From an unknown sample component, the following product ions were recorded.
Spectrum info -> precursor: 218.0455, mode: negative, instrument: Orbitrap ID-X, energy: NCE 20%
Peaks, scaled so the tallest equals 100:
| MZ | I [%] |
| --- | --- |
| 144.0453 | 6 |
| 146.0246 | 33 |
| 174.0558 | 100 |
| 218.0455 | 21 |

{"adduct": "[M-H]-", "neutral_mass": "219.0532", "precursor_ion": "C11H8NO4-", "fragments": "174.0558 C10H8NO2-; 146.0246 C8H4NO2-; 144.0453 C9H6NO-", "neutral_losses": "CO2 (carbon dioxide) to 174.0558", "formula": "C11H9NO4", "rdbe": "8", "groups": "carboxylic acid; benzene ring; indole", "smiles": "O=C(O)c1cc2cc3c(cc2[nH]1)OCCO3"}
